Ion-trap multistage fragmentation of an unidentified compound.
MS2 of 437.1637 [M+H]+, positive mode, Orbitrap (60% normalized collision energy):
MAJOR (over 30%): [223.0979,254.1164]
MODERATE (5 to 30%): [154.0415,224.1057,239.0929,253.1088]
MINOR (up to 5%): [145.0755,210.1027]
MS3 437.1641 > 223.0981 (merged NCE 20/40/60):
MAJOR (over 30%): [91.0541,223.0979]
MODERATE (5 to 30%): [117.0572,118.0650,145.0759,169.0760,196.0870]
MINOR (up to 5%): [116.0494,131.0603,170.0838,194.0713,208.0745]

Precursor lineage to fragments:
C23H25N4O3S+ -(C10H14O3S)-> C13H11N4+
{"formula": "C23H24N4O3S", "smiles": "c1c(C)c(C)cc(C)c1S(=O)(=O)Nc1cc(-c2cn3nc(OC)ccc3n2)ccc1C"}
